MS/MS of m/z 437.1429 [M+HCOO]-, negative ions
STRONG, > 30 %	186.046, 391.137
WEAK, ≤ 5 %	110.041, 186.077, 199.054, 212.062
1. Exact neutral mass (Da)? 392.1449
2. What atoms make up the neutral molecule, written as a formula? C22H18F2N4O
3. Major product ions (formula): 391.137 C22H17F2N4O-, 186.046 C10H5FN3-, 110.041 C6H5FN-
4. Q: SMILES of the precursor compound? N#Cc1cnc2ccc(F)cc2c1N1CCC(C(=O)Nc2ccc(F)cc2)CC1
5. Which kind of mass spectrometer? Orbitrap ID-X
6. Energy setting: NCE 15/20/60 merged
